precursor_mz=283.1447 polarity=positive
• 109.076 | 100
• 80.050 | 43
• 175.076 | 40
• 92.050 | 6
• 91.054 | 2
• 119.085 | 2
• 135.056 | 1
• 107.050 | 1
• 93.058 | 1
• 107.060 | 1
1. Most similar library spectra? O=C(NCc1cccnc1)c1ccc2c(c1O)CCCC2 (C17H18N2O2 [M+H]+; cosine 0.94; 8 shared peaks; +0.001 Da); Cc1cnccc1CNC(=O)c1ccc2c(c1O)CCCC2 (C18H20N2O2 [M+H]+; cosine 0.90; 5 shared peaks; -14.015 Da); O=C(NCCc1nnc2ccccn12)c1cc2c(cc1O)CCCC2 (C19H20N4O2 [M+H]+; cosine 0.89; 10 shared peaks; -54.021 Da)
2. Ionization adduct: [M+H]+
3. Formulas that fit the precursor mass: C12H21F3N2S (-1.2 ppm), C11H24Cl2N4 (-1.3 ppm), C17H18N2O2 (+2.1 ppm); 23 CHNOPSFCl formulas within 10 ppm
4. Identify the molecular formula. C17H18N2O2
5. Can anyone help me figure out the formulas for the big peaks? 175.076 C11H11O2+; 109.076 C6H9N2+; 80.050 C5H6N+
6. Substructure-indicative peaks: 91.054 = benzyl/tropylium
7. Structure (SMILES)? O=C(NCc1ccncc1)c1ccc2c(c1O)CCCC2
8. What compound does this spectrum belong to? 1-hydroxy-N-[(pyridin-4-yl)methyl]-5,6,7,8-tetrahydronaphthalene-2-carboxamide
9. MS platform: Bruker timsTOF Pro 2
10. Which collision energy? 40 eV
11. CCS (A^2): 176.5
